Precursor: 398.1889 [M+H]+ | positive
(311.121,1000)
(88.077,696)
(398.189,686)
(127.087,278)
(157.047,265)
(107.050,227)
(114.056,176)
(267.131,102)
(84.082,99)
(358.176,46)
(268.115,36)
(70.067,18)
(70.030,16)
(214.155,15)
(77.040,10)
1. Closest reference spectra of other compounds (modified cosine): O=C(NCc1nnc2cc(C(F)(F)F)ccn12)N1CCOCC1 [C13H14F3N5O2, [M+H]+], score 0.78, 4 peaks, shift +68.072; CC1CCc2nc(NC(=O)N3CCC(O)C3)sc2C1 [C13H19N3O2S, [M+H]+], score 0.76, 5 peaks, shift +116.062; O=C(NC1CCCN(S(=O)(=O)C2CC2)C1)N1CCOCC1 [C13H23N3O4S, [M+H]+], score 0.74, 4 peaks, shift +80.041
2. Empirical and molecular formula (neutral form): C19H25F2N3O4
3. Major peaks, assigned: 311.121 C15H17F2N2O3+; 127.087 C6H11N2O+; 88.077 C4H10NO+
4. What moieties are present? amide; urea; benzene ring; piperidine; morpholine
5. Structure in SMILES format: O=C(Cc1ccc(OC(F)F)cc1)N1CCC(NC(=O)N2CCOCC2)CC1
6. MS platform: Bruker timsTOF Pro 2
7. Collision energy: stepped 20/40/60 eV
8. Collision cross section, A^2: 195.0
